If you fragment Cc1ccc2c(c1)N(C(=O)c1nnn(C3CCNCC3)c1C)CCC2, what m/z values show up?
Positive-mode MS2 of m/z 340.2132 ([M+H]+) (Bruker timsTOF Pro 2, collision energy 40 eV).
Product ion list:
82.066, 8 [C5H8N+]
84.081, 41 [C5H10N+]
146.060, 11 [C9H8NO+]
160.077, 22 [C10H10NO+]
160.113, 5
173.084, 13 [C9H9N4+]
184.112, 6
188.108, 100
199.124, 5
201.139, 5
214.111, 6 [C11H12N5+]
229.135, 12
CCS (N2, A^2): 183.6
